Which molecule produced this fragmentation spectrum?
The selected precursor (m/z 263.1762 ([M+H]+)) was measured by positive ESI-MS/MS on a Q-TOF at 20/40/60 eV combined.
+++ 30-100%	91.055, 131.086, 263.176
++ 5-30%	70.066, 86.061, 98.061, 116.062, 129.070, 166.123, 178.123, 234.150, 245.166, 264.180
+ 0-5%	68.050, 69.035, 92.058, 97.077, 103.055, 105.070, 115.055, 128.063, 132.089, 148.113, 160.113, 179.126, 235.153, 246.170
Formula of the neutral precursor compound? C15H22N2O2
Please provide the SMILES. O=C(NCC(CCO)c1ccccc1)C1CCNC1
